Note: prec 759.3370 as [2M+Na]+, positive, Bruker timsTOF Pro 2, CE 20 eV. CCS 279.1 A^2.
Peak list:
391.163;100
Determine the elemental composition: C21H24N2O4. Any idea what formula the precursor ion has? C42H48N4NaO8+. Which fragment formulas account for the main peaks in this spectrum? 391.163 C21H24N2NaO4+. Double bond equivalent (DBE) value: 11.
